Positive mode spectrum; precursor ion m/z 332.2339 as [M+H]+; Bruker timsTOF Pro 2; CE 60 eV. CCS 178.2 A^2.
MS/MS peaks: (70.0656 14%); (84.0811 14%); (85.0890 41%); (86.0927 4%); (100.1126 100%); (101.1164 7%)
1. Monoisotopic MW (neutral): 331.2260
2. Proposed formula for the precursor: C19H30N3O2+
3. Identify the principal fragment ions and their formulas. 100.1126 C6H14N+; 85.0890 C5H11N+; 84.0811 C5H10N+; 70.0656 C4H8N+
4. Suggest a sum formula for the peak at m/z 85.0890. C5H11N+
5. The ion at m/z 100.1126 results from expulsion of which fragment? C13H16N2O2
6. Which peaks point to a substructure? 70.0656 = pyrrolinium (proline/pyrrolidine immonium)
7. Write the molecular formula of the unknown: C19H29N3O2
8. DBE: 7
9. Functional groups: amide, lactam, tertiary amine, benzene ring
10. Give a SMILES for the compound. CC(C)C(C(=O)NCC1CC(=O)N(C)C1c1ccccc1)N(C)C
11. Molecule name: (2R)-2-(dimethylamino)-3-methyl-N-[(1-methyl-5-oxo-2-phenylpyrrolidin-3-yl)methyl]butanamide
